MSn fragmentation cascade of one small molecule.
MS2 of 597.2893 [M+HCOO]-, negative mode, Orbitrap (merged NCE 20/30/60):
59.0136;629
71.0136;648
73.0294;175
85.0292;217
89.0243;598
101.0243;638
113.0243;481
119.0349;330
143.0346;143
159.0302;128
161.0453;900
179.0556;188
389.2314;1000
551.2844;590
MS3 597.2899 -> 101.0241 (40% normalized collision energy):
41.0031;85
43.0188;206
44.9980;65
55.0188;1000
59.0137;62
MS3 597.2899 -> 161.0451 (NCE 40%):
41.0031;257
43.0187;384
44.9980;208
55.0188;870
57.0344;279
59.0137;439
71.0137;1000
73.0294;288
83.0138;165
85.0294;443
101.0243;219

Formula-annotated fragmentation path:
C30H45O12- -(C26H40O9)-> C4H5O3-
C30H45O12- -(C24H36O7)-> C6H9O5-
Which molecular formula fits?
C29H44O10
Chemical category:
Lipids and lipid-like molecules > Steroids and steroid derivatives > Steroid lactones
Enter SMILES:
C1(OC2CCC3(C)C4CCC5(C)C(C6=CC(=O)OC6)CCC5(O)C4CCC3(O)C2)OC(CO)C(O)C(O)C1O
